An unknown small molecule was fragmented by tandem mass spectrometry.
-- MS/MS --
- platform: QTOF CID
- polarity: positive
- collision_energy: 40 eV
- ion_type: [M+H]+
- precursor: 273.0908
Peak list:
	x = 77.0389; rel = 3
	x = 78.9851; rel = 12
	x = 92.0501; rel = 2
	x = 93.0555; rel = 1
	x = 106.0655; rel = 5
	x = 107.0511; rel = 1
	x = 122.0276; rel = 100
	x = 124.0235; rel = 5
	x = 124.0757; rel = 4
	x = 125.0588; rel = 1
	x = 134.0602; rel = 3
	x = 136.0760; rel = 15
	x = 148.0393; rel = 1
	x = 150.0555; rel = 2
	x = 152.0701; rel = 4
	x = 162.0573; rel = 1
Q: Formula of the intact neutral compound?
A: C11H16N2O4S
Q: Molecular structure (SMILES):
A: CS(=O)(=O)N(C)CC(=O)Nc1cccc(OC)c1
